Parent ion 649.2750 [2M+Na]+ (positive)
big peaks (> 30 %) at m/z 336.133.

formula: C17H19N3O3
fragments: 336.133 C17H19N3NaO3+
rdbe: 10
instrument: Bruker timsTOF Pro 2
collision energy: 20 eV
ccs: 259.8
